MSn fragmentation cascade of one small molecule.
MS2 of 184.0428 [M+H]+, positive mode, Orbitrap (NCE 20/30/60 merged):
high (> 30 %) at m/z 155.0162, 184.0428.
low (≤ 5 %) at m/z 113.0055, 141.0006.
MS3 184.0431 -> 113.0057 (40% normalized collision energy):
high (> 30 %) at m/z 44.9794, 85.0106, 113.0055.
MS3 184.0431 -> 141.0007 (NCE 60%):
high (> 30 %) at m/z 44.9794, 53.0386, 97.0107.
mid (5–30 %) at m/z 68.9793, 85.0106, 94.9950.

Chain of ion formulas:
C8H10NO2S+ -(C3H5NO)-> C5H5OS+
C8H10NO2S+ -(C2H5N)-> C6H5O2S+
Formula	C8H9NO2S
Class	Thienopyridines
Smiles	N1CCc2sc(C(=O)O)cc2C1
